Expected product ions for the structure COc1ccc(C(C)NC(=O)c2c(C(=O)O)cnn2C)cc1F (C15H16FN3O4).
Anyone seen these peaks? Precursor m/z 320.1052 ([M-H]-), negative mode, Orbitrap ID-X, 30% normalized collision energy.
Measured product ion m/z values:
<pre>
[40.0189,33] C2H2N-;
[54.0344,287] C3H4N-;
[81.0453,1000] C4H5N2-;
[125.0352,85] C5H5N2O2-;
[166.0667,69];
[179.0383,35] C9H6FNO2-;
[194.0616,203];
[276.1146,319] C14H15FN3O2-
</pre>
